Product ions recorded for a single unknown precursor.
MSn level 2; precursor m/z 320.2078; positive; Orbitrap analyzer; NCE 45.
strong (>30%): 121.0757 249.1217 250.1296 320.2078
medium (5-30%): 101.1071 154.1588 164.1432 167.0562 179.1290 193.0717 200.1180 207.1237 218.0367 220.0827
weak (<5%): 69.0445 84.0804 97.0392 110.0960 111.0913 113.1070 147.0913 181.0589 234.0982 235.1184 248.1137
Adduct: [M+H]+
Formula: C16H25N5O2
Smiles: c1(=O)[nH]c(=O)c2c(nc(N3CCCCC3)n2CCCCC)n1C
